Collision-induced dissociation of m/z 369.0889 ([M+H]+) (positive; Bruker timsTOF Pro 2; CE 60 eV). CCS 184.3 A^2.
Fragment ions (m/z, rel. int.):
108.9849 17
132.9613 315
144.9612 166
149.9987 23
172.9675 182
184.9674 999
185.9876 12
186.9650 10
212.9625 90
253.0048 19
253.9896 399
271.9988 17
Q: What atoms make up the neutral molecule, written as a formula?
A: C16H18Cl2N4O2
Q: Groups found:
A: amide, benzene ring, aryl chloride
Q: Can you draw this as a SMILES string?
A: n1c(C(=O)NC2(CC)CCOC2)nn(-c2c(Cl)cccc2Cl)c1C
